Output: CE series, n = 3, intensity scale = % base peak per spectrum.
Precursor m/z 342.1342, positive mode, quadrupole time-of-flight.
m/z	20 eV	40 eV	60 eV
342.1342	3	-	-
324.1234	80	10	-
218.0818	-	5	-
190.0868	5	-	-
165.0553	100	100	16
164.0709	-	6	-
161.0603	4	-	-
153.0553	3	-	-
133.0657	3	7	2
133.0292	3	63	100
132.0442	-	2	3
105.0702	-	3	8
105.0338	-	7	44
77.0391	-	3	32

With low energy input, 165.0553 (C9H9O3+) is the prominent product ion; with high energy input, 133.0292 (C8H5O2+) is.
{"adduct": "[M+H]+", "fragments": "324.1234 C19H18NO4+; 165.0553 C9H9O3+; 133.0292 C8H5O2+; 105.0338 C7H5O+; 77.0391 C6H5+", "formula": "C19H19NO5", "smiles": "COc1ccc(CNC(=O)C2COc3ccccc3C2)cc1C(=O)O"}
